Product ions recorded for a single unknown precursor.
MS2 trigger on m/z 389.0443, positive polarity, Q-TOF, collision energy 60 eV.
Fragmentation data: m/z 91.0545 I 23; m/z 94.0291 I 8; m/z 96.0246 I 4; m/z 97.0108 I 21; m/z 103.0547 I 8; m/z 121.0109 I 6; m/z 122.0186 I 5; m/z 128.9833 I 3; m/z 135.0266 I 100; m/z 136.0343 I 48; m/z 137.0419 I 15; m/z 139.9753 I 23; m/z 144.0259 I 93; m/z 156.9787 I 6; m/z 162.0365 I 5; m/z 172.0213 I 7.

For [M+H]+ the neutral molecule weighs 389.0443 - 1.0073 = 388.0370.
Accurate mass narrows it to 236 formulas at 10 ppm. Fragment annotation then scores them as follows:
C15H6F2N6O5 +0.6 ppm, 100%
C11H11F3N2O10 +1.1 ppm, 100%
C15H14F2N2O4S2 +1.9 ppm, 100%
Although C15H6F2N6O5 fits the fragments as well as C15H14F2N2O4S2 does, the formula is C15H14F2N2O4S2 (+1.9 ppm, RDBE 9).
Fragment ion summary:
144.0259 C6H4F2NO+, loss of C9H11NO3S2
139.9753 C6H4S2+, loss of C9H11F2N2O4
137.0419 C8H9S+, loss of C7H6F2N2O4S
136.0343 C8H8S+, loss of C7H7F2N2O4S
135.0266 C8H7S+, loss of C7H8F2N2O4S
97.0108 C5H5S+, loss of C10H10F2N2O4S
96.0246 C5H3FN+, loss of C10H12FNO4S2
94.0291 C5H4NO+, loss of C10H11F2NO3S2
Fragmentation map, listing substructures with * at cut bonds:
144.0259 *c1ccc(OC(F)F)cn1
94.0291 *Oc1ccc(*)nc1
Record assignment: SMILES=CC1CC(NC(=O)c2ccc(OC(F)F)cn2)c2ccsc2S1(=O)=O; formula=C15H14F2N2O4S2
